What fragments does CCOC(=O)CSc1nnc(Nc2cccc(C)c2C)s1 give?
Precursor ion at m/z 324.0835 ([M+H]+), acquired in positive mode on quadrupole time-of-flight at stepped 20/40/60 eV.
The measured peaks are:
[77.0387, 7] <C6H5+>,
[105.0701, 19] <C8H9+>,
[117.0576, 9],
[120.0811, 15] <C8H10N+>,
[130.0654, 8],
[131.0674, 12],
[132.0745, 8],
[145.0764, 16],
[146.0841, 20],
[147.0914, 16],
[164.0534, 49],
[179.0643, 10],
[278.0424, 22] <C12H12N3OS2+>,
[296.0525, 14] <C12H14N3O2S2+>,
[324.0844, 100] <C14H18N3O2S2+>
Ion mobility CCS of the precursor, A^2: 178.1
